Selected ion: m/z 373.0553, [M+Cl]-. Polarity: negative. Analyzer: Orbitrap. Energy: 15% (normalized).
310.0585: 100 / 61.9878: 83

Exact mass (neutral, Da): 338.0856. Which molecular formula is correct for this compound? C16H19ClN2O2S.
